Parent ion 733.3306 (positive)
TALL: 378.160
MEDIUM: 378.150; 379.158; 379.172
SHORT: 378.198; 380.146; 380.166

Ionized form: [2M+Na]+. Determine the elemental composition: C20H22FN3O2. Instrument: Bruker timsTOF Pro 2. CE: 60 eV. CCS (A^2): 261.3.
